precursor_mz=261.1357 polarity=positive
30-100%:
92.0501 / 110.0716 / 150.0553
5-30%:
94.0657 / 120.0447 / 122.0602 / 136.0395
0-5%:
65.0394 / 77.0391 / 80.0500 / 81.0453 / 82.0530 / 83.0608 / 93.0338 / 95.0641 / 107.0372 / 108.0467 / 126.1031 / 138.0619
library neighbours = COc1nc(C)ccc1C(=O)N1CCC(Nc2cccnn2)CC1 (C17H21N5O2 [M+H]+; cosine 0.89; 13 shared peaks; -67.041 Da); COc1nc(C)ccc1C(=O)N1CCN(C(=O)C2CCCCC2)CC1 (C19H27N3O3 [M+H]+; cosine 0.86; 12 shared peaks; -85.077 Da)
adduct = [M+H]+
candidate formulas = C13H16N4O2 (+4.2 ppm), C7H18F2N4O4 (-4.6 ppm), C10H20N4O2S (-8.7 ppm), C12H20O6 (+9.4 ppm), C8H14F2N8 (-9.7 ppm); 13 CHNOPSFCl formulas within 10 ppm
formula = C13H16N4O2
fragments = 150.0553 C8H8NO2+; 136.0395 C7H6NO2+; 120.0447 C7H6NO+; 110.0716 C5H8N3+; 92.0501 C6H6N+
smiles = COc1nc(C)ccc1C(=O)N(C)c1ccn(C)n1
instrument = Bruker timsTOF Pro 2
collision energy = 40 eV
ccs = 155.7
